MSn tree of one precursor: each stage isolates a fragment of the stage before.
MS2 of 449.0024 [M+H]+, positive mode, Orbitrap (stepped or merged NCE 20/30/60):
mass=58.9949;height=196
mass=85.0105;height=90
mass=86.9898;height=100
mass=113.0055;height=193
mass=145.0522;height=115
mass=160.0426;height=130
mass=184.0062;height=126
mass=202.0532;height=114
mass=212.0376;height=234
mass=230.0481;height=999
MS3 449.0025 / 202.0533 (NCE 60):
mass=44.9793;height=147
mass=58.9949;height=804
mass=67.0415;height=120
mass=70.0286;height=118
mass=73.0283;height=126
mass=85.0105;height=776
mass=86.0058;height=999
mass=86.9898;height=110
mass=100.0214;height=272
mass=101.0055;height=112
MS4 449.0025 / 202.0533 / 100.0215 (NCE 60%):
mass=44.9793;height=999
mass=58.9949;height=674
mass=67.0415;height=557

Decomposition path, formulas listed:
C15H18IN2O4S+, minus C7H6INO gives C8H12NO3S+, minus C4H6O3 gives C4H6NS+
What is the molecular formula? C15H17IN2O4S
SMILES: CCOC(=O)C(N)CSC1CC(=O)N(c2ccc(I)cc2)C1=O
Give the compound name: ethyl S-[1-(4-iodophenyl)-2,5-dioxopyrrolidin-3-yl]cysteinate
